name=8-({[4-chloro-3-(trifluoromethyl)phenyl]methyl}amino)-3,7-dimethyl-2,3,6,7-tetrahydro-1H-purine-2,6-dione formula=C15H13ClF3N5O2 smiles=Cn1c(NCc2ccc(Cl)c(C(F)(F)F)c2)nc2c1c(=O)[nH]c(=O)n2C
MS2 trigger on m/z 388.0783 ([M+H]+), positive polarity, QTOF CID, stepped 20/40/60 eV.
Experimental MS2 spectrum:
#Mass	norm. int.
123.0670	4
124.0749	4
152.0698	13
193.0034	24
194.0678	9
195.0759	42
325.0667	6
388.0793	100
CCS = 182.3
